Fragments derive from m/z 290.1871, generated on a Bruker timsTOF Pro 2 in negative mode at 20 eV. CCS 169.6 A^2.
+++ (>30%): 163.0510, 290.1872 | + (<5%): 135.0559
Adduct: [M-H]-
Neutral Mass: 291.1947
Candidate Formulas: C16H25N3O2 (-1.0 ppm), C13H26FN3O3 (-5.0 ppm), C15H30ClNO2 (-7.3 ppm), C14H24F3N3 (+7.4 ppm); 9 CHNOPSFCl formulas within 10 ppm
Formula: C16H25N3O2
Precursor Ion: C16H24N3O2-
Smiles: Cc1nc(C)c(CC(=O)N(C)CC2CCCCC2)c(=O)[nH]1
Name: N-(cyclohexylmethyl)-2-(2,4-dimethyl-6-oxo-1,6-dihydropyrimidin-5-yl)-N-methylacetamide
